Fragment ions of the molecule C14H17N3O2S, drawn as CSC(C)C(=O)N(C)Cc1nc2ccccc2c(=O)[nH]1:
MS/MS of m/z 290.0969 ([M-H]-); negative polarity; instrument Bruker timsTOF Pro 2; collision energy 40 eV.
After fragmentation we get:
#m/z, intensità, assegnazione
188.083, 100, C10H10N3O-
145.040, 32, C8H5N2O-
158.049, 11, C9H6N2O-
186.067, 9, C10H8N3O-
159.056, 3, C9H7N2O-
